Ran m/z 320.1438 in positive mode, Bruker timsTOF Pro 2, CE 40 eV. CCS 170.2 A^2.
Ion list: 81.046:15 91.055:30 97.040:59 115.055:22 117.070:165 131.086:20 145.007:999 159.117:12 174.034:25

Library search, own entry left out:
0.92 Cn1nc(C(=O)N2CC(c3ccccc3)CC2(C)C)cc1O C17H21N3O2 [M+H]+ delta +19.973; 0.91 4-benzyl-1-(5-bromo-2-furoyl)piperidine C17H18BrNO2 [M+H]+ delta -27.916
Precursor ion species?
[M+H]+
Which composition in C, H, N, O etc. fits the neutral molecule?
C16H21N3O2S
What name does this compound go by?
4-[(2,2-dimethyl-3-phenylpyrrolidin-1-yl)sulfonyl]-1-methyl-1H-pyrazole
Resolved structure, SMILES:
n1(C)cc(S(=O)(=O)N2CCC(c3ccccc3)C2(C)C)cn1
